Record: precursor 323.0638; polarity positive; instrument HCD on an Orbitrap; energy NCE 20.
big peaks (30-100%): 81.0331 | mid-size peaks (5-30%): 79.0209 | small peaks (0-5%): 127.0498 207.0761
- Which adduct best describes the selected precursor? [M+H]+
- Formulas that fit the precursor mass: C10H15N2O8P (-0.2 ppm), C10H10ClF3N6O (+2.6 ppm), C11H19N2O3PS2 (-2.9 ppm), C18H11FN2OS (-3.4 ppm); 52 CHNOPSFCl formulas within 5 ppm
- Predicted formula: C10H15N2O8P
- Determine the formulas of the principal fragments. 127.0498 C5H7N2O2+, 81.0331 C5H5O+
- State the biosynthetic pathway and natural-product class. Carbohydrates; Nucleosides
- What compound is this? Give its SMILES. C1(O)CC(n2cc(C)c(=O)[nH]c2=O)OC1COP(=O)(O)O
- State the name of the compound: 5'-Thymidylic acid
- What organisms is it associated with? Homo sapiens, Escherichia coli
